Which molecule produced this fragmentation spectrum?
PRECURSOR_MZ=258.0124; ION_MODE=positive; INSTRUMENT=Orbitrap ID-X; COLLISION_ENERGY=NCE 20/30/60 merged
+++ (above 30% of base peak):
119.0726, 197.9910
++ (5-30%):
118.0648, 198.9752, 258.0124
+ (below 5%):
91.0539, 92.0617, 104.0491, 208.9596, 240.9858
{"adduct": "[M+H]+", "neutral_mass": "257.0051", "precursor_ion": "C10H13BrNO2+", "fragments": "240.9858 C10H10BrO2+, 198.9752 C8H8BrO+, 197.9910 C8H9BrN+, 119.0726 C8H9N+, 118.0648 C8H8N+, 92.0617 C7H8+", "neutral_losses": "H3N (ammonia) to 240.9858", "diagnostic_ions": "91.0539 = benzyl/tropylium", "formula": "C10H12BrNO2", "rdbe": "5", "groups": "ester, methoxy, primary amine, benzene ring, aryl bromide", "smiles": "COC(=O)C(N)Cc1ccc(Br)cc1"}
